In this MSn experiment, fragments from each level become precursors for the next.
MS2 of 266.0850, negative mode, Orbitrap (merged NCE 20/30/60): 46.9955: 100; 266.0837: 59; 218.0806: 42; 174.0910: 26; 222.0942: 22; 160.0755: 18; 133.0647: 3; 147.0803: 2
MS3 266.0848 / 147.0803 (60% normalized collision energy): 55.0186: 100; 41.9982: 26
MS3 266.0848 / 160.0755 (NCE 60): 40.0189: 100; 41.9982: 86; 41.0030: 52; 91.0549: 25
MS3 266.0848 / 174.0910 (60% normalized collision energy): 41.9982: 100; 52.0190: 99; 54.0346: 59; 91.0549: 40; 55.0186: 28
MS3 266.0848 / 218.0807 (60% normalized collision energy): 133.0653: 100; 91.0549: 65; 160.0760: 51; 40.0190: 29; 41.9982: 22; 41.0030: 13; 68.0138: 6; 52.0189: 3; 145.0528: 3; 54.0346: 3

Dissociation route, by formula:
C13H16NO3S-, minus C3H6O2S gives C10H10NO-
C13H16NO3S-, minus CH4S gives C12H12NO3-
1. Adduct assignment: [M-H]-
2. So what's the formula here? C13H17NO3S
3. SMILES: CSCCC(NC(=O)c1ccc(C)cc1)C(=O)O
